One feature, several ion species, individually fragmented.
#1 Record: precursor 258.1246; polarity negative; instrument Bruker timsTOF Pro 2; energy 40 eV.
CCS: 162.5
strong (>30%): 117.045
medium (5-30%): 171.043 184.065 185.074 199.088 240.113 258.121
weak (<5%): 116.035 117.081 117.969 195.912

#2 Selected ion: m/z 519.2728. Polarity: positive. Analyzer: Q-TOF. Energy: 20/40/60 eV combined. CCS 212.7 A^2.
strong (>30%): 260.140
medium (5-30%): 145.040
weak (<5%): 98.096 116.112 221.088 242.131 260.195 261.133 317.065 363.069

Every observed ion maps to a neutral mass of 259.1319 from 258.1246 as [M-H]-; 259.1328 from 519.2728 as [2M+H]+.
- Formula: C14H17N3O2
- Which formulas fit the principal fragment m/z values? from the [M-H]- precursor, 240.113 C14H14N3O-, 199.088 C12H11N2O-, 184.065 C11H8N2O-, 117.045 C7H5N2-
- Assigned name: 2-methyl-1-{1H-pyrrolo[2,3-b]pyridine-2-carbonyl}piperidin-3-ol
- Please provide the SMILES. CC1C(O)CCCN1C(=O)c1cc2cccnc2[nH]1
